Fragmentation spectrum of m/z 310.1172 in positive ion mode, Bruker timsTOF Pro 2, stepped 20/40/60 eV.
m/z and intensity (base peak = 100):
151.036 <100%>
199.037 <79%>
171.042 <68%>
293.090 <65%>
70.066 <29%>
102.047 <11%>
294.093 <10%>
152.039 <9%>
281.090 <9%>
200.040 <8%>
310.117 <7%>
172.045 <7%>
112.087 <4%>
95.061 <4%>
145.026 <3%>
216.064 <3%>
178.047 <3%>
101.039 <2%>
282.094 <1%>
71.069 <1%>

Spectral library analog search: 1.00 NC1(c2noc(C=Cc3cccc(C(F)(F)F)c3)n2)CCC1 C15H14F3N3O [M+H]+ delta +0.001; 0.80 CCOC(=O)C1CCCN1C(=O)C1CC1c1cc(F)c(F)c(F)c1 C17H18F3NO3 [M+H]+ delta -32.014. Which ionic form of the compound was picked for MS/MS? [M+H]+. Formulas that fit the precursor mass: C15H14F3N3O (+3.3 ppm), C9H17ClFN7O2 (-5.5 ppm), C14H22ClF2NS (-9.8 ppm); 40 CHNOPSFCl formulas within 10 ppm. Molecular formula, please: C15H14F3N3O. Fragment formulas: 293.090 C15H12F3N2O+; 281.090 C14H12F3N2O+; 171.042 C9H6F3+; 151.036 C9H5F2+; 70.066 C4H8N+. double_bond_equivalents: 9. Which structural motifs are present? primary amine; benzene ring; trifluoromethyl. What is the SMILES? NC1(c2noc(C=Cc3ccc(C(F)(F)F)cc3)n2)CCC1. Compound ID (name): 1-(5-{2-[4-(trifluoromethyl)phenyl]ethenyl}-1,2,4-oxadiazol-3-yl)cyclobutan-1-amine.
